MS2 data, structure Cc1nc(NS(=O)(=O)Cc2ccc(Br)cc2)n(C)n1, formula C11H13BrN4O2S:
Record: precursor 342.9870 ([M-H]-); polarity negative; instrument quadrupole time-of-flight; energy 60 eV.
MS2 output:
109.051: 1.00
110.060: 0.35
82.040: 0.11
78.918: 0.08
96.043: 0.03
